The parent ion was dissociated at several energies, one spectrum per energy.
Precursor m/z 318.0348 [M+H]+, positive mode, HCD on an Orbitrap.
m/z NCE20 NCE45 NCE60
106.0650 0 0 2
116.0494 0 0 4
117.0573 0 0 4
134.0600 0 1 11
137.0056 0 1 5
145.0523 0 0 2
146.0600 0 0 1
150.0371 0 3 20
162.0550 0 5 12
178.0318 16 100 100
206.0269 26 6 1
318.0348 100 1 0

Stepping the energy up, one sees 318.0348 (C16H13ClNO2S+) lose its lead to 178.0318 (C9H8NOS+).
Q: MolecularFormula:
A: C16H12ClNO2S
Q: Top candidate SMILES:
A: Cn1c(=O)c(Sc2ccc(Cl)cc2)c(O)c2ccccc21
